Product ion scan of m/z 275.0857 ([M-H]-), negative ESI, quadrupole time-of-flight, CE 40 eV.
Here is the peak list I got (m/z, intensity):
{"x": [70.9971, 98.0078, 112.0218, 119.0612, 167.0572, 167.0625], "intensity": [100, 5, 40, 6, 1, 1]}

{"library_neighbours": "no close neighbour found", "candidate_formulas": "C14H16N2O2S (-1.0 ppm), C6H18ClFN6OS (-2.0 ppm), C7H13FN8OS (+4.6 ppm), C13H21ClO2S (-7.6 ppm), C8H18F2N2O4S (-9.3 ppm); 36 CHNOPSFCl formulas within 10 ppm", "formula": "C14H16N2O2S", "rdbe": "8", "name": "2-{[(2-methyl-1,3-thiazol-4-yl)methyl]amino}-2-phenylpropanoic acid", "smiles": "N(Cc1csc(C)n1)C(C)(C(=O)O)c1ccccc1"}
